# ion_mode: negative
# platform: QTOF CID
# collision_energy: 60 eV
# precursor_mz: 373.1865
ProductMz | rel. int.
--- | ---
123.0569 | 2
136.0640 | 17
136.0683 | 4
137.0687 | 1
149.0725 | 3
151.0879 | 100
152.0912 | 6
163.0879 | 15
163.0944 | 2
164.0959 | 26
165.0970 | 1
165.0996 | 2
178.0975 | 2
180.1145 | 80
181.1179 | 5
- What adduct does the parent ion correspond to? [M-H]-
- Possible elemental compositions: C17H25F3N4O2 (+2.2 ppm), C16H30ClF3N2O2 (-2.7 ppm), C17H28F2N4OS (-3.8 ppm), C14H29F3N4O2S (-6.8 ppm), C17H31N2O5P (-8.8 ppm); 66 CHNOPSFCl formulas within 10 ppm
- So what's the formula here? C17H25F3N4O2
- Which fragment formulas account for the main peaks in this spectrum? 180.1145 C9H14N3O-, 164.0959 C9H12N2O-, 151.0879 C8H11N2O-
- Report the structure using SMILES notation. CCc1n[nH]c(=O)c(CNC(=O)NC2CCC(C(F)(F)F)CC2)c1CC
